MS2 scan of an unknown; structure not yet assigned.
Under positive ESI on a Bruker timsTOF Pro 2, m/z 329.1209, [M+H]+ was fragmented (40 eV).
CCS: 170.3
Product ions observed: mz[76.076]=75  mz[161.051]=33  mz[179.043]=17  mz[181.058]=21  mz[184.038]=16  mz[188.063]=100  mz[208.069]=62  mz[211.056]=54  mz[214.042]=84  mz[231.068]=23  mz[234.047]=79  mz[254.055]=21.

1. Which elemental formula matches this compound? C14H15F3N4O2
2. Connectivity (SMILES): CC(CO)NC(=O)Nc1cnn(-c2ccccc2)c1C(F)(F)F
